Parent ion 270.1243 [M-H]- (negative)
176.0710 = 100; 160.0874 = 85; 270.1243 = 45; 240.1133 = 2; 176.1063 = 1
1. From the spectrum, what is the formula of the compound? C15H17N3O2
2. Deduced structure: CC1=C(C(=O)N(C)Cc2nc3ccccc3[nH]2)CCO1
3. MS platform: Orbitrap ID-X
4. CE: 20% (normalized)
